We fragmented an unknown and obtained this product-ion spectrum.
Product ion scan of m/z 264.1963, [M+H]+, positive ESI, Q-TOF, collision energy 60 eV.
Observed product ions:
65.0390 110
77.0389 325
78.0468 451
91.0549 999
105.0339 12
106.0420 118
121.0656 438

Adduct [M+H]+ -> M = 264.1963 - 1.0073 = 263.1890 Da
10 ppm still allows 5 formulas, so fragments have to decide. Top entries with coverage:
C16H25NO2 +1.9 ppm, 100%
C13H26FNO3 -2.5 ppm, 63%
C9H22FN7O +7.7 ppm, 64%
C16H25NO2 (+1.9 ppm, RDBE 5) gives the best fit to the product ions.
Fragments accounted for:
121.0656 C8H9O+, loss of C8H17NO
106.0420 C7H6O+, loss of C9H20NO
91.0549 C7H7+, loss of C9H19NO2; benzyl/tropylium
78.0468 C6H6+, loss of C10H20NO2
77.0389 C6H5+, loss of C10H21NO2; phenyl
65.0390 C5H5+, loss of C11H21NO2
Substructure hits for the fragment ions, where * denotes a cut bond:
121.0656 *Cc1cccc(OC)c1
106.0420 *c1cccc(OC)c1
91.0549 *Cc1cccc(*)c1
78.0468 *c1cccc(*)c1
Identified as [(3-methoxyphenyl)methyl]({[(2R,3R)-2-(propan-2-yl)oxolan-3-yl]methyl})amine (C16H25NO2); SMILES: COc1cccc(CNCC2CCOC2C(C)C)c1
